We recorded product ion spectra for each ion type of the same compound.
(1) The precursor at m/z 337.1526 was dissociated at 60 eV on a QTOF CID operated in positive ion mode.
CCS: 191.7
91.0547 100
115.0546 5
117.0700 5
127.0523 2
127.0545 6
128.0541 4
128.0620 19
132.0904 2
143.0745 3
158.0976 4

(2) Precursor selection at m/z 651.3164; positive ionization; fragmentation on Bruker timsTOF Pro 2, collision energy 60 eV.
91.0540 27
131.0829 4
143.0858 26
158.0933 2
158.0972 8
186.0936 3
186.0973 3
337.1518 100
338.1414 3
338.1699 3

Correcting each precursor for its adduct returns 314.1634 from 337.1526 as [M+Na]+; 314.1636 from 651.3164 as [2M+Na]+.
Molecular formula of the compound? C18H22N2O3
Major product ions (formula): from the [M+Na]+ precursor, 128.0620 C10H8+, 127.0545 C10H7+, 117.0700 C9H9+, 115.0546 C9H7+, 91.0547 C7H7+
What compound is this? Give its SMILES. CC(C)c1cc(C(=O)N2CCC(CO)(c3ccccc3)C2)no1
